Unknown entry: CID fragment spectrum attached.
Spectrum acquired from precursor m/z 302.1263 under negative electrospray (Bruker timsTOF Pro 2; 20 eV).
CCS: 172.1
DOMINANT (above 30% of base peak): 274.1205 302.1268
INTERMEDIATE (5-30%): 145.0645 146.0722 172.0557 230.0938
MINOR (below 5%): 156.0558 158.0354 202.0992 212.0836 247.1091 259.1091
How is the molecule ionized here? [M-H]-. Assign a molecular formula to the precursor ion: C14H16N5O3-. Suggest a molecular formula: C14H17N5O3. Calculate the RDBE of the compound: 9. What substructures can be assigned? amide, benzene ring. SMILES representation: Cc1c(NC(=O)C2OCCOC2C)cccc1-n1cnnn1.
